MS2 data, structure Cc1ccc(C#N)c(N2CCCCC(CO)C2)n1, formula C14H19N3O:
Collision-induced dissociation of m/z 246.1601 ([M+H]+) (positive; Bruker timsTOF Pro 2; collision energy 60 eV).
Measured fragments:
+++ (above 30% of base peak)	90.0344, 92.0499, 117.0453, 119.0609
++ (5-30%)	77.0396, 134.0717, 146.0717, 157.0768
CCS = 154.9
